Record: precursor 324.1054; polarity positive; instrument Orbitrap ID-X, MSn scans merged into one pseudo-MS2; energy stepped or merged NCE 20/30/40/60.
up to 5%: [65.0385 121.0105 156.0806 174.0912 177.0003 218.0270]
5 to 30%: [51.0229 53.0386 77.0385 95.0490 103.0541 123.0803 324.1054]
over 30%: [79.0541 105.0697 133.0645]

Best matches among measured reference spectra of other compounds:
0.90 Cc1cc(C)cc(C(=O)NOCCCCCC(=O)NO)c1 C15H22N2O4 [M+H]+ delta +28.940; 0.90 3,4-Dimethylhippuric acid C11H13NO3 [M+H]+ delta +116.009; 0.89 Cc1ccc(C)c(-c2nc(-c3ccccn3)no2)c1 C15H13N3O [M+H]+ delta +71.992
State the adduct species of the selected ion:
[M+H-H2O]+
Which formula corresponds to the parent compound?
C19H19NO3S
Can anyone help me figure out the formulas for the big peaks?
133.0645 C9H9O+; 105.0697 C8H9+; 77.0385 C6H5+
Write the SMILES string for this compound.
O=C(NCC(O)c1cc(-c2ccco2)cs1)c1ccc(C)cc1C
